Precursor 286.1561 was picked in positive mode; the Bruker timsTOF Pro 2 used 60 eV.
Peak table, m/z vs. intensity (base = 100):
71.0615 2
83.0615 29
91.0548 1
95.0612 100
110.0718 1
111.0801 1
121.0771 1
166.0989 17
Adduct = [M+H]+
Formula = C16H19N3O2
Smiles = Cc1ccc2c(c1)CCC(C(=O)NCc1cncn1C)O2
Name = 6-methyl-N-[(1-methyl-1H-imidazol-5-yl)methyl]-3,4-dihydro-2H-1-benzopyran-2-carboxamide
